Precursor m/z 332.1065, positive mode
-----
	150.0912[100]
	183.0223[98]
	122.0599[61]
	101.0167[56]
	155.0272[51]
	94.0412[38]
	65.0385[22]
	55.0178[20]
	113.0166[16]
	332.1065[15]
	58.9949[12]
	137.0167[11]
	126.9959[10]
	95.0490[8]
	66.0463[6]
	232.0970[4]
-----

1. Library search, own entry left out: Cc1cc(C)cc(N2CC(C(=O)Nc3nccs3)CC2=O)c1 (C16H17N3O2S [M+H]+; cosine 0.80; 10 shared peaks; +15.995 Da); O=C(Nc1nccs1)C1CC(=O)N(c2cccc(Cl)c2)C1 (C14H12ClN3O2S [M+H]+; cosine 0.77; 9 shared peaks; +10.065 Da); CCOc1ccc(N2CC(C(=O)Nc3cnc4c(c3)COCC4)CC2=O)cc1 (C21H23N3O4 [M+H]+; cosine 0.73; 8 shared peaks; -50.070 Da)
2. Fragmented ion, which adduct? [M+H]+
3. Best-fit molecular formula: C16H17N3O3S
4. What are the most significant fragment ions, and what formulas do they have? 183.0223 C7H7N2O2S+; 155.0272 C6H7N2OS+; 150.0912 C9H12NO+; 122.0599 C7H8NO+; 101.0167 C3H5N2S+; 94.0412 C6H6O+; 65.0385 C5H5+; 55.0178 C3H3O+
5. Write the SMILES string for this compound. CCOc1ccc(N2CC(C(=O)Nc3nccs3)CC2=O)cc1
6. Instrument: Orbitrap ID-X, MSn scans merged into one pseudo-MS2
7. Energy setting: stepped or merged NCE 15/20/40/60
